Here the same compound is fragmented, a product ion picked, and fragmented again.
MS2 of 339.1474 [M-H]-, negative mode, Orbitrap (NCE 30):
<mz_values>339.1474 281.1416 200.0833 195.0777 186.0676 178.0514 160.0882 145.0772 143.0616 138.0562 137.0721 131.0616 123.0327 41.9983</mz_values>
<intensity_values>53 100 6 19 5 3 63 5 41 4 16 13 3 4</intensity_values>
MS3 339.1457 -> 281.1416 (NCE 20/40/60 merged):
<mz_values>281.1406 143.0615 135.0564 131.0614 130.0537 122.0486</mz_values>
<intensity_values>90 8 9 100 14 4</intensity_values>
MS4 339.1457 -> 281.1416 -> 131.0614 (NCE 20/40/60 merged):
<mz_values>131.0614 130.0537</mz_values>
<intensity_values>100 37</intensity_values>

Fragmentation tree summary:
C18H19N4O3- -(C2H2O2)-> C16H17N4O- -(C8H10N2O)-> C8H7N2-
{"formula": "C18H20N4O3", "smiles": "COc1cn(CC(=O)NCCc2nc3ccccc3[nH]2)c(C)cc1=O", "name": "EiM08-43218"}
